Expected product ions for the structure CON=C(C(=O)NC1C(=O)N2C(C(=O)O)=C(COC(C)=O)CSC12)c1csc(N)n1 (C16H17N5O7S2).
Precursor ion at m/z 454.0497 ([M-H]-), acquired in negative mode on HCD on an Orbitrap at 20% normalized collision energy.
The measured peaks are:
#1 57.975:3 [CNS-]
#2 59.013:7 [C2H3O2-]
#3 110.006:6 [C5H4NS-]
#4 123.997:10 [C4H2N3S-]
#5 163.008:4
#6 164.015:3
#7 195.034:18
#8 205.989:5
#9 206.997:2
#10 208.005:11
#11 239.023:100
#12 282.996:3
#13 285.032:4
#14 316.050:11
#15 319.019:10
#16 350.038:3
